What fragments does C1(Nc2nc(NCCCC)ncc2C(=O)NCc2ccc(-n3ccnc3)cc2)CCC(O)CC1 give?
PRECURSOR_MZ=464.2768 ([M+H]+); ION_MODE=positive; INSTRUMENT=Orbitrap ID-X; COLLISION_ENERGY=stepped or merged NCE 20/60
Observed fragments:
pk 81.070 5, pk 95.024 21, pk 99.092 4, pk 130.065 10, pk 137.046 9, pk 139.061 2, pk 157.076 100, pk 174.103 30, pk 193.108 54, pk 195.124 4, pk 199.098 6, pk 200.082 4, pk 217.109 4, pk 219.124 2, pk 231.124 3, pk 245.176 3, pk 255.160 9, pk 273.171 12, pk 366.203 4, pk 464.277 37
